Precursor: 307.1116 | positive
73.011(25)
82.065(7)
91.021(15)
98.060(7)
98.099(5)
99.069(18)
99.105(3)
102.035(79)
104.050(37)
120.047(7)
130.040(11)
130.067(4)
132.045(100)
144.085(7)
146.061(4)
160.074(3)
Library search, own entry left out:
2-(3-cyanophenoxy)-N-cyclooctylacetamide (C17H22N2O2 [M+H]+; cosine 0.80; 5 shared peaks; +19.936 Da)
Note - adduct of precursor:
[M+H]+
Proposed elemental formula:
C15H18N2O3S
Which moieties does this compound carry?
amide; nitrile; benzene ring
SMILES:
CC1CN(C(=O)COc2ccc(C#N)cc2)CC(C)S1=O
MS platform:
Bruker timsTOF Pro 2
CE:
40 eV
CCS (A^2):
176.3
